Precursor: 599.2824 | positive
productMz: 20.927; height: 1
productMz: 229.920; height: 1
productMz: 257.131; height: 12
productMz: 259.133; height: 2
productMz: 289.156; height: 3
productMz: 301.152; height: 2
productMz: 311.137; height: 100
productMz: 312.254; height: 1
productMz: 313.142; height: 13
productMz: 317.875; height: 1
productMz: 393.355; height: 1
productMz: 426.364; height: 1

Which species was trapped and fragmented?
[2M+Na]+
What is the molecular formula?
C16H20N2O3
Note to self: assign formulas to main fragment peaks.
311.137 C16H20N2NaO3+
Tentative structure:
COC(COc1cccc(-c2nnco2)c1)C1CCCC1
Instrument:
Bruker timsTOF Pro 2
Collision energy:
40 eV
Collision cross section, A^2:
224.5
